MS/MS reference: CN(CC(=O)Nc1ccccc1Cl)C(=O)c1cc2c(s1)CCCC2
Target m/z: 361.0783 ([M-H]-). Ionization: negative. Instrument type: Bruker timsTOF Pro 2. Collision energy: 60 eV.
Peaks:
High, >30%: m/z 137.0434
Mid, 5-30%: m/z 109.0117; 126.0114
Low, <5%: m/z 90.0359; 82.9958; 118.0300
